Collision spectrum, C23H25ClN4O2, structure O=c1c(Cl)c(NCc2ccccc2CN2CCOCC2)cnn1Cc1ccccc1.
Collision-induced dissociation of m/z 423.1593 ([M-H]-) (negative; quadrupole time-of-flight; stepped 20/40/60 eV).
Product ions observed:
m/z	интенсивность	отнесение
423.1558	22	C23H24ClN4O2-
234.0473	52
234.0425	100	C11H9ClN3O-
131.0601	4	C8H7N2-
118.0519	6
65.0157	6
CCS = 205.8
